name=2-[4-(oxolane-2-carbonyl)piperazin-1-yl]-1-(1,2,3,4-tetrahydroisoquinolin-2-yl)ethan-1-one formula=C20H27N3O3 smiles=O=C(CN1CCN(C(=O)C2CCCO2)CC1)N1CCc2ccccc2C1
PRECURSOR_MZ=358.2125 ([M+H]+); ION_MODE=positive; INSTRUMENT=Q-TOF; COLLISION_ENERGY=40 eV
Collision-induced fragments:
high [over 30%]: m/z 99.0926, 197.1294
mid [5 to 30%]: m/z 142.0870, 169.1344
low [up to 5%]: m/z 71.0501, 98.0851, 154.0868, 260.1764
CCS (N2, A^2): 194.8
